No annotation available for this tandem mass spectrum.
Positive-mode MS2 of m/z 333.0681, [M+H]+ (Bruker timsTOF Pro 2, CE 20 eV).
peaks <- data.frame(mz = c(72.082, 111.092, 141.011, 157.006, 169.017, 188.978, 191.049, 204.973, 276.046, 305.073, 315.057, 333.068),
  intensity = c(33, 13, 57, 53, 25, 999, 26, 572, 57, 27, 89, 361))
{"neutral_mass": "332.0598", "precursor_ion": "C13H18ClN2O4S+", "fragments": "315.057 C13H16ClN2O3S+, 204.973 C7H6ClO3S+, 188.978 C7H6ClO2S+", "neutral_losses": "H2O (water) to 315.057", "diagnostic_ions": "72.082 = valine immonium", "formula": "C13H17ClN2O4S", "rdbe": "6", "smiles": "COc1ccc(S(=O)(=O)NC2C(=O)NCC2(C)C)cc1Cl", "name": "3-chloro-N-(4,4-dimethyl-2-oxopyrrolidin-3-yl)-4-methoxybenzene-1-sulfonamide"}
